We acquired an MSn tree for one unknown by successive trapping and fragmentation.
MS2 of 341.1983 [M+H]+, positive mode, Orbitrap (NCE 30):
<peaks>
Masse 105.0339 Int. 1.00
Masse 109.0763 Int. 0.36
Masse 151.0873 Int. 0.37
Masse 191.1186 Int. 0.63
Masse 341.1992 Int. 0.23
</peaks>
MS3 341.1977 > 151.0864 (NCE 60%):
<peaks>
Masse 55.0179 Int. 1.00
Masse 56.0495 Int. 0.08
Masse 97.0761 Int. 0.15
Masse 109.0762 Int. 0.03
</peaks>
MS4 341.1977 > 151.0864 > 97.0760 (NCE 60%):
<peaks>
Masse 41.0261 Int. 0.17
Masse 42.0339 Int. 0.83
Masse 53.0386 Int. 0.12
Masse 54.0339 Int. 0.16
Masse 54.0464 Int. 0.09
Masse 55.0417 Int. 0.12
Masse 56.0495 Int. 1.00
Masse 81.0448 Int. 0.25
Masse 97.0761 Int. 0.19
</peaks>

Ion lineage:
C19H25N4O2+ -(C11H14N2O)-> C8H11N2O+ -(C3H2O)-> C5H9N2+
Q: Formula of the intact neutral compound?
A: C19H24N4O2
Q: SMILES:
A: Cc1c(CCC(=O)N2CCN(C(=O)c3ccccc3)CC2)cnn1C
Q: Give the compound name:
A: 1-(4-benzoylpiperazin-1-yl)-3-(1,5-dimethyl-1H-pyrazol-4-yl)propan-1-one
